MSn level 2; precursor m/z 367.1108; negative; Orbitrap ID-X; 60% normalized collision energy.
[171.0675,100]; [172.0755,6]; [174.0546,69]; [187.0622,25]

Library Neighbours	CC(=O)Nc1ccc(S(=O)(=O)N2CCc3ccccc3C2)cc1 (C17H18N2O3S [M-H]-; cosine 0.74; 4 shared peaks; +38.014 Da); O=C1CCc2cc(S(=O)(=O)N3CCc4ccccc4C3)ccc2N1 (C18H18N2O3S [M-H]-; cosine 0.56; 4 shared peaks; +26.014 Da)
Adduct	[M-H]-
Formula	C20H20N2O3S
Precursor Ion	C20H19N2O3S-
Name	6-(3,4-dihydroisoquinolin-2(1H)-ylsulfonyl)-4,8-dimethylquinolin-2(1H)-one
Smiles	Cc1cc(=O)[nH]c2c(C)cc(S(=O)(=O)N3CCc4ccccc4C3)cc12
